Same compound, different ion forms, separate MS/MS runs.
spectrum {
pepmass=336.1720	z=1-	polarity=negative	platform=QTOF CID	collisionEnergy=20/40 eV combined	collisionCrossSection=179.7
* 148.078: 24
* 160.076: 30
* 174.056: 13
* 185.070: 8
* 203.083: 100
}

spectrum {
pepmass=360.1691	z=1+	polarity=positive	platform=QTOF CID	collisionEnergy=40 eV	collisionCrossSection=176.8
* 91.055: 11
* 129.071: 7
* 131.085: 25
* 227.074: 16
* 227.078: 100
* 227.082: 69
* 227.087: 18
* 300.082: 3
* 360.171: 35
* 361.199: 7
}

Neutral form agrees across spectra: 337.1793 from 336.1720 as [M-H]-; 337.1799 from 360.1691 as [M+Na]+.
{"formula": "C20H23N3O2", "fragments": "from the [M-H]- precursor, 203.083 C11H11N2O2-, 185.070 C11H9N2O-, 174.056 C10H8NO2-, 160.076 C10H10NO-, 148.078 C9H10NO-", "name": "N-{2-[3-(methylcarbamoyl)phenyl]ethyl}-1,2,3,4-tetrahydroisoquinoline-2-carboxamide", "smiles": "CNC(=O)c1cccc(CCNC(=O)N2CCc3ccccc3C2)c1"}
